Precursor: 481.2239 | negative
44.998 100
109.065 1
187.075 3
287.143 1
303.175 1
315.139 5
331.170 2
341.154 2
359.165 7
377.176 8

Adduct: [M+HCOO]-
Neutral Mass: 436.2261
Candidate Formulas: C24H33FO6 (-1.0 ppm), C21H25FN10 (+2.1 ppm), C19H36F4O4S (-3.1 ppm); 56 CHNOPSFCl formulas within 5 ppm
Formula: C24H33FO6
Rdbe: 8
Smiles: C12(C)CC(O)C3C(CC(F)C4=CC(=O)CCC43C)C1CC1OC(C)(C)OC12C(=O)CO
Name: flurandrenolide
Instrument: Orbitrap ID-X
Collision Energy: 30% (normalized)
